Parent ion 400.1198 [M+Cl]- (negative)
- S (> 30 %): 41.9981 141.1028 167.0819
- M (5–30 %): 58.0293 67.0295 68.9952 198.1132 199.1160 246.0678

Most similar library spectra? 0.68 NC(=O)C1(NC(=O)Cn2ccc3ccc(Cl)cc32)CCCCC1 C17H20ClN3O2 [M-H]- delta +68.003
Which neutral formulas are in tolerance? C18H24ClN3O3 (-0.6 ppm), C13H24ClF4N3O2 (+3.0 ppm), C10H21FN9O3P (+4.1 ppm); 37 CHNOPSFCl formulas within 5 ppm
Deduce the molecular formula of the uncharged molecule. C18H24ClN3O3
Informative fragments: 41.9981 = cyanate
Best-matching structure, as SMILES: CNC(=O)C1(NC(=O)CC(NC(C)=O)c2ccc(Cl)cc2)CCCC1
Instrument: Orbitrap ID-X
Collision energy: NCE 60
